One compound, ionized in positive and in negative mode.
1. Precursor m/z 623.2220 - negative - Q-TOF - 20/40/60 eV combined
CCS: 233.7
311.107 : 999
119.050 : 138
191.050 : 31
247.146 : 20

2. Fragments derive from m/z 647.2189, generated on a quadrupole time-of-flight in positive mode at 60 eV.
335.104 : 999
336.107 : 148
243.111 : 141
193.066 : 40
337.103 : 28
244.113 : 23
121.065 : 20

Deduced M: 312.1146 from 623.2220 as [2M-H]-, 312.1148 from 647.2189 as [2M+Na]+.
1. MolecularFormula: C14H20N2O4S
2. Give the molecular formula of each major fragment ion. from the [2M-H]- precursor, 311.107 C14H19N2O4S-; 119.050 C8H7O-
3. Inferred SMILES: CC(c1cccc(O)c1)N(C)C(=O)CN1CCCS1(=O)=O
